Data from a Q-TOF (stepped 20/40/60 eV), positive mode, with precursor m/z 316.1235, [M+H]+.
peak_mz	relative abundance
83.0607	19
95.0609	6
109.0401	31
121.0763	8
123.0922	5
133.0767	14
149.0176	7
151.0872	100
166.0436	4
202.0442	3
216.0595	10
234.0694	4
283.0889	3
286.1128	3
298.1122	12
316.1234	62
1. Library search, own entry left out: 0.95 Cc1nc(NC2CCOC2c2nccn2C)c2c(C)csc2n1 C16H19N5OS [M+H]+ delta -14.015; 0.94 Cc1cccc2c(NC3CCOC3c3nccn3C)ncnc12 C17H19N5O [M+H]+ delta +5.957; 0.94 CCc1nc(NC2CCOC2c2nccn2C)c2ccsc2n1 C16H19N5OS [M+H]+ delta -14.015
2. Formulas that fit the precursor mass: C10H12F3N9 (-1.8 ppm), C9H16F3N5O4 (+2.5 ppm), C15H17N5OS (+2.7 ppm), C9H19F2N5O3S (-4.6 ppm), C10H17F4N5S (+6.8 ppm); 42 CHNOPSFCl formulas within 10 ppm
3. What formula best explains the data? C15H17N5OS
4. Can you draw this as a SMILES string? Cn1ccnc1C1OCCC1Nc1ncnc2sc(C)cc12
